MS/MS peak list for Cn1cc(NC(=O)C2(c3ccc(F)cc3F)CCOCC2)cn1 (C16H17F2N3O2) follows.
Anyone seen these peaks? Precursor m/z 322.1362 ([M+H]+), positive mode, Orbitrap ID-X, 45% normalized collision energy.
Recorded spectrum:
m/z;intensidad
96.0556;5
98.0711;9
127.0353;100
139.0353;12
141.0147;4
141.0509;34
153.0509;43
164.0432;6
167.0666;100
169.0460;5
179.0666;15
197.0771;14
